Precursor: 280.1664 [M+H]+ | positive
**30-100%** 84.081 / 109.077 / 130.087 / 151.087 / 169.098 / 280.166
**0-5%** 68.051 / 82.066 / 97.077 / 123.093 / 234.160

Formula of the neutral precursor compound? C14H21N3O3
Assigned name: 1-[3-(1,3-dimethyl-1H-pyrazol-4-yl)propanoyl]piperidine-2-carboxylic acid
Structural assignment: Cc1nn(C)cc1CCC(=O)N1CCCCC1C(=O)O
Which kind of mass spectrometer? Bruker timsTOF Pro 2
Collision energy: 20/40/60 eV combined
CCS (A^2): 162.6
